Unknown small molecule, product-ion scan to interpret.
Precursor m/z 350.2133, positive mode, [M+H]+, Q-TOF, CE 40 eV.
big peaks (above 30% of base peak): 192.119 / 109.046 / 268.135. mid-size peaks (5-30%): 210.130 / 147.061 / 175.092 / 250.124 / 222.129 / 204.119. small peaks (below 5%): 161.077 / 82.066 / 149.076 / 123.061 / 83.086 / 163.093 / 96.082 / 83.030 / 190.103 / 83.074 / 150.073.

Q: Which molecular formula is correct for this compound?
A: C20H28FNO3
Q: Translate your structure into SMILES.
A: O=C(COC1CCCCC1)N1CCC(CO)(Cc2ccc(F)cc2)C1
Q: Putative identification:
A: 2-(cyclohexyloxy)-1-{3-[(4-fluorophenyl)methyl]-3-(hydroxymethyl)pyrrolidin-1-yl}ethan-1-one
